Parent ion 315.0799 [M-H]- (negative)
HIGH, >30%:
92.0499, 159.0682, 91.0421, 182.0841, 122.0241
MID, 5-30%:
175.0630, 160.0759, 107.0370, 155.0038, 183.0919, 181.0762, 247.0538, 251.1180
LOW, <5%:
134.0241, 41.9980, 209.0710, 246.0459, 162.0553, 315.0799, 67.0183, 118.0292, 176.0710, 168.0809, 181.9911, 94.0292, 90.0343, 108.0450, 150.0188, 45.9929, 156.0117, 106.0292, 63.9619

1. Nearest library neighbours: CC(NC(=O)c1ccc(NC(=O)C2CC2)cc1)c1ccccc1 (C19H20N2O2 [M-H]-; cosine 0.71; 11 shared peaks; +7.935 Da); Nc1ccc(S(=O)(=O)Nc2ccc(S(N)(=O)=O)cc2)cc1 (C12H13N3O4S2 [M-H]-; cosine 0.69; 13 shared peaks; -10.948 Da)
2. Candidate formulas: C16H16N2O3S (-3.1 ppm), C10H15F3N2O6 (-3.3 ppm), C16H13FN2O4 (+3.9 ppm); 32 CHNOPSFCl formulas within 5 ppm
3. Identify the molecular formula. C16H16N2O3S
4. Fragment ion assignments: 247.0538 C12H11N2O2S-, 246.0459 C12H10N2O2S-, 160.0759 C10H10NO-, 159.0682 C10H9NO-, 155.0038 C6H5NO2S-, 92.0499 C6H6N-, 91.0421 C6H5N-, 41.9980 CNO-
5. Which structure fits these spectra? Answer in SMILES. O=C(Nc1ccc(S(=O)(=O)Nc2ccccc2)cc1)C1CC1
6. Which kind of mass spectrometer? Orbitrap ID-X
7. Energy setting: NCE 60
